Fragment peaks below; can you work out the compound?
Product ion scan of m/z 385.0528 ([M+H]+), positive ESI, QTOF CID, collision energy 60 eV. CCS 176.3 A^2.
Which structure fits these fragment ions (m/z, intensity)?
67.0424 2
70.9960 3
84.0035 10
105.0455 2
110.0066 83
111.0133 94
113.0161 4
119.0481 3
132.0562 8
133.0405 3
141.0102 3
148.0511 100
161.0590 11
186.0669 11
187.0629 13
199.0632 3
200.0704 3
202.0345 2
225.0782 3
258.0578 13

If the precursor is [M+H]+, then M = 385.0528 - 1.0073 = 384.0455 Da.
Formula: C18H13ClN4O2S, +2.0 ppm, RDBE 14 (one of 216 candidates at 10 ppm).
Observed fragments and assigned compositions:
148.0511 C7H6N3O+, loss of C11H8ClNOS
141.0102 C7H6ClO+, loss of C11H8N4OS
132.0562 C7H6N3+, loss of C11H8ClNO2S
111.0133 C5H5NS+, loss of C13H9ClN3O2
110.0066 C5H4NS+, loss of C13H10ClN3O2
Substructures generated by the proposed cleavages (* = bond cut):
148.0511 *n1cnc2cnccc2c1=O
141.0102 *COc1ccc(Cl)cc1
111.0133 *Cc1csc(C*)n1
110.0066 *Cc1csc(C*)n1
Answer: C18H13ClN4O2S, O=c1c2ccncc2ncn1Cc1csc(COc2ccc(Cl)cc2)n1
